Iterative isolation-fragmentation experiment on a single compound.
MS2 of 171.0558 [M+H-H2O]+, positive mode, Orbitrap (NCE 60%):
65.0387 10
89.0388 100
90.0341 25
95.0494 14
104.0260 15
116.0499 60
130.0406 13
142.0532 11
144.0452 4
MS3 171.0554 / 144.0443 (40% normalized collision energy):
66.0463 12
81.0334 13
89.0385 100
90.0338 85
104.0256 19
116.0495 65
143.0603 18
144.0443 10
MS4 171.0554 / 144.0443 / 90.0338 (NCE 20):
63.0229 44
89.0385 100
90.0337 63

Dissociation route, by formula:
C10H7N2O+, minus CHN gives C9H6NO+, minus C3H2O gives C6H4N+
Write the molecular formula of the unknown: C10H8N2O2
State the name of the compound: 2-(1H-pyrazol-1-yl)benzoic acid
Give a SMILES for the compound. O=C(O)c1ccccc1-n1cccn1
